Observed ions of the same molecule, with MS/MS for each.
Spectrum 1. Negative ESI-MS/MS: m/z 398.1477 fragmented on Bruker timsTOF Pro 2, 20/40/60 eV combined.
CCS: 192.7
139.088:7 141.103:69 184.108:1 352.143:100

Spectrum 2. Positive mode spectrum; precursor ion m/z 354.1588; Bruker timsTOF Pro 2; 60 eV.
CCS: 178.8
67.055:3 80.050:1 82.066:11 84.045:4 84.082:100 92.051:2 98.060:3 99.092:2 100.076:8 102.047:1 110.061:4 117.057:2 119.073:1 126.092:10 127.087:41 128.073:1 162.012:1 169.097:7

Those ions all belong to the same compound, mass 353.1495 from 398.1477 as [M+HCOO]-, 353.1515 from 354.1588 as [M+H]+.
Which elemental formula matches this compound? C17H24ClN3O3. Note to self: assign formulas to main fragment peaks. from the [M+HCOO]- precursor, 352.143 C17H23ClN3O3-; 141.103 C7H13N2O-; 139.088 C7H11N2O-. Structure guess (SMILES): C1CC(NC(C)=O)CN(C(=O)NCC(OC)c2ccc(Cl)cc2)C1.
